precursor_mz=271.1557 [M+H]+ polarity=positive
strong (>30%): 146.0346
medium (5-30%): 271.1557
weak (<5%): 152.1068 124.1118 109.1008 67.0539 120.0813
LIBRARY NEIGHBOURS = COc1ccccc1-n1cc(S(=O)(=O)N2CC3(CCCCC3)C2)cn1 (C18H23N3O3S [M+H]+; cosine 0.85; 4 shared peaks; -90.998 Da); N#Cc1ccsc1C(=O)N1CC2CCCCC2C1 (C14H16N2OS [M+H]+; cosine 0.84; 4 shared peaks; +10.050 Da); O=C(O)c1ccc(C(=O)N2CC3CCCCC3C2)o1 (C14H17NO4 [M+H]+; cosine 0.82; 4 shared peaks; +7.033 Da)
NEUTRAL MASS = 270.1481
FORMULA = C15H18N4O
FRAGMENTS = 152.1068 C9H14NO+, 146.0346 C7H4N3O+
SMILES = O=C(c1cnn2ncccc12)N1CCC2(CCC2)CC1
INSTRUMENT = Orbitrap ID-X
COLLISION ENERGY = 30% (normalized)
